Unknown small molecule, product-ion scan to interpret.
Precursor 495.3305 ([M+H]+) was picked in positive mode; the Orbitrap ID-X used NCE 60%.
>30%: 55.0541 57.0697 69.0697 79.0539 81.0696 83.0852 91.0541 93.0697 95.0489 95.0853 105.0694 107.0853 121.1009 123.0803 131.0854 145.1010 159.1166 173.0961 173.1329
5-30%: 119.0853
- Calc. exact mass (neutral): 494.3244
- Give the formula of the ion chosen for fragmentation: C28H47O7+
- Assigned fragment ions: 145.1010 C11H13+, 131.0854 C10H11+, 121.1009 C9H13+, 107.0853 C8H11+, 95.0853 C7H11+, 95.0489 C6H7O+, 93.0697 C7H9+, 83.0852 C6H11+
- m/z 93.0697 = C7H9+
- The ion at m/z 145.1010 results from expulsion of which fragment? C17H34O7
- Peaks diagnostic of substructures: 57.0697 = butyl cation
- Give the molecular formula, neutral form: C28H46O7
- Note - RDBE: 6
- What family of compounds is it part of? Bile acids, alcohols and derivatives
- What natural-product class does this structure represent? Terpenoids; Steroids; Ecdysteroids
- Functional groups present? ketone, alcohol, steroid-type tetracycle
- Inferred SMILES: C1CC2(O)C3=CC(=O)C4CC(O)C(O)CC4(C)C3CCC2(C)C1C(C)(O)C(O)CC(C)(O)C(C)C
- State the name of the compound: Panuosterone
